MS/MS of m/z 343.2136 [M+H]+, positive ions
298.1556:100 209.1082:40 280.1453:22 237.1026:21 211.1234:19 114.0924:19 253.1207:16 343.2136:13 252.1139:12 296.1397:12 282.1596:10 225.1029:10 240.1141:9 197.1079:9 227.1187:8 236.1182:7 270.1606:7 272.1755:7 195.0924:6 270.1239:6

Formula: C19H26N4O2
Smiles: CCNC(=O)c1cn(-c2ccccc2)nc1C1CCCN(CCO)C1
Instrument: Bruker timsTOF Pro 2
Collision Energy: 40 eV
Ccs: 188.8
